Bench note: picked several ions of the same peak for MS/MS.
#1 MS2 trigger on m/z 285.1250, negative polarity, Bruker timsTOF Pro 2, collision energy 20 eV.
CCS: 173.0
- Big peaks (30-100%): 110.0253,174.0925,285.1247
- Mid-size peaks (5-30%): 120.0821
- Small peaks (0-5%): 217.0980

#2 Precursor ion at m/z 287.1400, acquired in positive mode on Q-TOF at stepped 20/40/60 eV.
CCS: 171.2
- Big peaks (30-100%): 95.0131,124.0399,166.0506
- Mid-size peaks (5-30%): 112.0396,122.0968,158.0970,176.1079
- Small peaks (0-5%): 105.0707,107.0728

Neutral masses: 286.1323 from 285.1250 as [M-H]-; 286.1327 from 287.1400 as [M+H]+.
{"formula": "C16H18N2O3", "fragments": "from the [M+H]+ precursor, 166.0506 C8H8NO3+, 158.0970 C11H12N+, 124.0399 C6H6NO2+, 112.0396 C5H6NO2+, 95.0131 C5H3O2+", "smiles": "Cc1ccc(NC(=O)CCNC(=O)c2ccco2)cc1C", "name": "N-(3,4-dimethylphenyl)-3-[(furan-2-yl)formamido]propanamide"}
